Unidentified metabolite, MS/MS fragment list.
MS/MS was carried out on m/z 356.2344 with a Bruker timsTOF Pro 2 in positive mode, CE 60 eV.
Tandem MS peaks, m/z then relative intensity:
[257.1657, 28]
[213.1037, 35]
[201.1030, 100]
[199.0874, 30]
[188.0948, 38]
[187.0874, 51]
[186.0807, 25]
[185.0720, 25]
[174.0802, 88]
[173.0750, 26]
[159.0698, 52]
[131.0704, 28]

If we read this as [M+H]+, the neutral should be 356.2344 - 1.0073 = 355.2271 Da.
Considering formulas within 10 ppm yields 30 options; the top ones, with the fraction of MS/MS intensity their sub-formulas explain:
C19H34NO3P -1.4 ppm, 78%
C12H31FN7O2P +2.9 ppm, 81%
C21H29N3O2 +3.2 ppm, 95%
C16H30ClN7 +5.6 ppm, 90%
Most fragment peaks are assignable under C21H29N3O2, so it is kept (+3.2 ppm, RDBE 9).
Formulas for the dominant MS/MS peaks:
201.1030 C12H13N2O+, loss of C9H17NO
188.0948 C11H12N2O+, loss of C10H18NO
187.0874 C11H11N2O+, loss of C10H19NO
174.0802 C10H10N2O+, loss of C11H20NO
159.0698 C10H9NO+, loss of C11H21N2O
Assign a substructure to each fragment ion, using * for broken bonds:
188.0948 *N(*)c1c(C)cnc2c(OC)cccc12
187.0874 *N(*)c1c(C)cnc2c(OC)cccc12
Annotated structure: N-{[1-(8-methoxy-3-methylquinolin-4-yl)piperidin-3-yl]methyl}butanamide (C21H29N3O2), CCCC(=O)NCC1CCCN(c2c(C)cnc3c(OC)cccc23)C1
